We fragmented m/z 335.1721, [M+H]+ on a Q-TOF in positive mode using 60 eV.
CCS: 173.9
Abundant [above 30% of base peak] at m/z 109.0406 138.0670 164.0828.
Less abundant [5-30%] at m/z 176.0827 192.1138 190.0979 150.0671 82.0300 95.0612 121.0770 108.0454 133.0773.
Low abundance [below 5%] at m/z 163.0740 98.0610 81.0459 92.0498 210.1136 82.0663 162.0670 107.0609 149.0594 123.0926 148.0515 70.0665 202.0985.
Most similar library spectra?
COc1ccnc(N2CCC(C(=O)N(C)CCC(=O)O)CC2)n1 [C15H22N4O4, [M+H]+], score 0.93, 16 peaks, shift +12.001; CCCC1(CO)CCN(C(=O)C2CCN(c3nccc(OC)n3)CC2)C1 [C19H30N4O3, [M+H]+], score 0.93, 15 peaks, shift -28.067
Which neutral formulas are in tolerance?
C13H23FN4O5 (-1.3 ppm), C16H22N4O4 (+2.1 ppm), C16H25ClF2N2O (+7.4 ppm), C13H26N4O4S (-7.9 ppm), C14H21F3N4O2 (+9.5 ppm); 33 CHNOPSFCl formulas within 10 ppm
State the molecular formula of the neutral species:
C16H22N4O4
Give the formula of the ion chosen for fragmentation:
C16H23N4O4+
Exercise: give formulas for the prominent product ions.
192.1138 C10H14N3O+; 176.0827 C9H10N3O+; 164.0828 C8H10N3O+; 138.0670 C6H8N3O+; 109.0406 C5H5N2O+
Predicted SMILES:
COc1ccnc(N2CCC(C(=O)N3CCC(C(=O)O)C3)CC2)n1
Identify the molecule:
1-[1-(4-methoxypyrimidin-2-yl)piperidine-4-carbonyl]pyrrolidine-3-carboxylic acid
